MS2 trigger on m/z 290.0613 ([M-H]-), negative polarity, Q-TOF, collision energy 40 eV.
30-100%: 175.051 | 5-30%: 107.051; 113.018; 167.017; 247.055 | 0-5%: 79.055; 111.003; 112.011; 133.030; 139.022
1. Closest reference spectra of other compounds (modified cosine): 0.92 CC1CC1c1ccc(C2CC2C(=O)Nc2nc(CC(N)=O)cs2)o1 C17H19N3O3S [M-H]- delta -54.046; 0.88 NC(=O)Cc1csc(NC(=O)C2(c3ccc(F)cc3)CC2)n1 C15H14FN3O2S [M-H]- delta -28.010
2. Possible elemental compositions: C6H19ClN5O2PS (+0.1 ppm), C8H8F3N7O2 (-2.0 ppm), C13H13N3O3S (+2.8 ppm), C9H13N3O8 (-5.8 ppm), C14H6FN7 (+5.9 ppm); 48 CHNOPSFCl formulas within 10 ppm
3. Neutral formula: C13H13N3O3S
4. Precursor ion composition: C13H12N3O3S-
5. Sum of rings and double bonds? 9
6. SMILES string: NC(=O)Cc1csc(NC(=O)C2CC2c2ccco2)n1
7. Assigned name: N-[4-(carbamoylmethyl)-1,3-thiazol-2-yl]-2-(furan-2-yl)cyclopropane-1-carboxamide
